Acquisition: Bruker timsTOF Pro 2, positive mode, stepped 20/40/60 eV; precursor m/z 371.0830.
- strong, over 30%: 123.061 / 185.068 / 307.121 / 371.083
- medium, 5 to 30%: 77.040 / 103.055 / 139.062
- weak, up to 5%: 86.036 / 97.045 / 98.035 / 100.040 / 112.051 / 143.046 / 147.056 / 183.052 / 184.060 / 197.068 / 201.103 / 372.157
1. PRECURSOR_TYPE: [M+H]+
2. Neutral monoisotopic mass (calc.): 370.0747
3. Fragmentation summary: 123.061 C8H8F+; 100.040 C4H6NO2+; 86.036 C2H4N3O+
4. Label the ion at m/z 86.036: C2H4N3O+
5. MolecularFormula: C14H15FN4O5S
6. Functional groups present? carboxylic acid; sulfonamide; benzene ring; aryl fluoride
7. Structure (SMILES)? n1[nH]c(=O)n2c1CN(S(=O)(=O)Cc1ccc(C)c(F)c1)C(C(=O)O)C2
